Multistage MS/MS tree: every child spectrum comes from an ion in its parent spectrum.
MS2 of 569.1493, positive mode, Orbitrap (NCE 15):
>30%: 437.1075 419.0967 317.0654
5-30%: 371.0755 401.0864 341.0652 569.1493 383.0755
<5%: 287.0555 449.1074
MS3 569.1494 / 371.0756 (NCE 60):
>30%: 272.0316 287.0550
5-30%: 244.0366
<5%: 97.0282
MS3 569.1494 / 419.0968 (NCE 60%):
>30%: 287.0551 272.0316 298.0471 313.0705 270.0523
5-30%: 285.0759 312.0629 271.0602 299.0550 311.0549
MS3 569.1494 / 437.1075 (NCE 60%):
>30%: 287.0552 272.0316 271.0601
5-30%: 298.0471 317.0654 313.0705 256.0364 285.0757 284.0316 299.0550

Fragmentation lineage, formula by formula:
C25H29O15+, minus C6H14O7 gives C19H15O8+
C25H29O15+, minus C5H10O5 gives C20H19O10+
C25H29O15+, minus C5H8O4 gives C20H21O11+
Adduct	[M+H]+
Formula	C25H28O15
Class	Organoheterocyclic compounds > Benzopyrans
Np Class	Shikimates and Phenylpropanoids; Xanthones
Smiles	o1c2cc(O)c(OC)cc2c(=O)c2c(O)c(C3OC(CO)C(O)C(O)C3OC3OCC(O)(CO)C3O)c(O)cc12
Name	Polygalaxanthone XI
Reported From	Polygala tenuifolia
